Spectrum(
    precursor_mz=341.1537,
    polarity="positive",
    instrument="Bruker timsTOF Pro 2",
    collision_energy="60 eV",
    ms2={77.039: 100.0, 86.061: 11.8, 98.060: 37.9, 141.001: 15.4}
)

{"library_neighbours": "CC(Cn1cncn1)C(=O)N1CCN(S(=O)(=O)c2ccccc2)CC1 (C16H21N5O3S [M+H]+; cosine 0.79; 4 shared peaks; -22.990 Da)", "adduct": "[M+H]+", "candidate_formulas": "C16H24N2O4S (+2.2 ppm), C19H23F3S (-2.4 ppm), C10H25N6O3PS (+5.2 ppm); 60 CHNOPSFCl formulas within 10 ppm", "formula": "C16H24N2O4S", "precursor_ion": "C16H25N2O4S+", "fragments": "141.001 C6H5O2S+, 98.060 C5H8NO+, 86.061 C4H8NO+, 77.039 C6H5+", "rdbe": "6", "smiles": "CCC1(C)COCCN1C(=O)CCNS(=O)(=O)c1ccccc1", "name": "N-[3-(3-ethyl-3-methylmorpholin-4-yl)-3-oxopropyl]benzenesulfonamide"}
